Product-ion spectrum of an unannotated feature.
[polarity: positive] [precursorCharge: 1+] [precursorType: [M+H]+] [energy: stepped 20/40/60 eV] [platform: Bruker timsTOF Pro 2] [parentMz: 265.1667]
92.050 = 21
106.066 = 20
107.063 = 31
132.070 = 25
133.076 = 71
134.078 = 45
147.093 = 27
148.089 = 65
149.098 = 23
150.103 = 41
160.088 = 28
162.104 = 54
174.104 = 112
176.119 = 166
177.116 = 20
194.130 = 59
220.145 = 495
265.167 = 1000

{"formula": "C13H20N4O2", "smiles": "Cc1nc(N2CCOCC2)ccc1NC(=O)C(C)N"}
